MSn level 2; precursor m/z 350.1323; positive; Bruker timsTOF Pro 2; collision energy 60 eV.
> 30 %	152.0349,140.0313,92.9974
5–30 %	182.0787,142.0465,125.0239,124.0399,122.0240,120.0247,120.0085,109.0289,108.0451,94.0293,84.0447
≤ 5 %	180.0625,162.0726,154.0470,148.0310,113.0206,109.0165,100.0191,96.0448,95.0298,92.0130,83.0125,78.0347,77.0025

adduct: [M+H]+
formula: C17H17F2N3O3
smiles: COc1cc(=O)[nH]cc1C(=O)NC1CCN(c2c(F)cccc2F)C1
